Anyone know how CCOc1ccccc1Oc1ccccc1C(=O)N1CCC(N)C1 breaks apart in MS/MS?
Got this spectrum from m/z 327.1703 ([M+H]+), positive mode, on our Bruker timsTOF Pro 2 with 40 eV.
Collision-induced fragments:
strong (>30%): 213.056 [C13H9O3+]
medium (5-30%): 185.061 [C12H9O2+] 212.048 241.086 [C15H13O3+]
weak (<5%): 129.071 157.066 [C11H9O+]
CCS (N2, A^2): 175.3
